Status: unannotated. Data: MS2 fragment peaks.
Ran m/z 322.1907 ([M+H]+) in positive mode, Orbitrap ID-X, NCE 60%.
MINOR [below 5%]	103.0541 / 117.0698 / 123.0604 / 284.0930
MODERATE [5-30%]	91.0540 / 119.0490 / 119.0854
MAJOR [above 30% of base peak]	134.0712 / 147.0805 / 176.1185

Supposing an [M+H]+ ion, M works out to 322.1907 - 1.0073 = 321.1834 Da.
Mass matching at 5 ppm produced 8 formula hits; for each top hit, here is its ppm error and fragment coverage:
C15H23F4N3 +1.9 ppm, 9%
C20H23N3O -2.1 ppm, 98%
C13H20FN9 +2.7 ppm, 77%
C12H25ClFN7 -3.0 ppm, 23%
Evidence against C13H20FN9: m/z 147.0805 is matched only by C10H11O+ from C20H23N3O.
In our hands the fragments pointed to C20H23N3O: -2.1 ppm, RDBE 11.
Major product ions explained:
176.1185 C10H14N3+, loss of C10H10O
147.0805 C10H11O+, loss of C10H13N3
134.0712 C7H8N3+, loss of C13H16O
119.0854 C9H11+, loss of C11H13N3O
119.0490 C8H7O+, loss of C12H17N3
103.0541 C8H7+, loss of C12H17N3O
91.0540 C7H7+, loss of C13H17N3O; benzyl/tropylium
Interpreted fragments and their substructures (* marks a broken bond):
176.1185 *Nc1nc2ccccc2n1CCC
147.0805 *Cc1cccc(CC=C)c1O
134.0712 *Nc1nc2ccccc2n1*
119.0854 *c1cccc(CC=C)c1*
Hence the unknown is C=CCc1cccc(CNc2nc3ccccc3n2CCC)c1O, corresponding to C20H23N3O.
